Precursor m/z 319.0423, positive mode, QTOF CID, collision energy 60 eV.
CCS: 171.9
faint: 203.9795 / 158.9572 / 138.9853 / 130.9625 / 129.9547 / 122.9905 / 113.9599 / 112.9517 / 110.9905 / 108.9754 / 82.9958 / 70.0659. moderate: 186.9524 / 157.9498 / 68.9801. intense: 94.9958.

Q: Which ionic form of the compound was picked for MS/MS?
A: [M+H]+
Q: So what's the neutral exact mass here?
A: 318.0344
Q: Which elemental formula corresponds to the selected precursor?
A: C11H15N2O5S2+
Q: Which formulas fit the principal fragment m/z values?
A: 186.9524 C6H3O3S2+, 158.9572 C5H3O2S2+, 157.9498 C5H2O2S2+, 129.9547 C4H2OS2+, 94.9958 C5H3S+
Q: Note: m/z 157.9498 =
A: C5H2O2S2+
Q: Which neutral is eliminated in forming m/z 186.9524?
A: C5H12N2O2
Q: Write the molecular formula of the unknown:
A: C11H14N2O5S2
Q: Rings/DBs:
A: 6
Q: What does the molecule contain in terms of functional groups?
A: carboxylic acid, amide, sulfonamide, pyrrolidine, thiophene
Q: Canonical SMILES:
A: Cc1sc(C(=O)N2CCCC2C(=O)O)cc1S(N)(=O)=O
Q: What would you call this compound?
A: 1-(5-methyl-4-sulfamoylthiophene-2-carbonyl)pyrrolidine-2-carboxylic acid
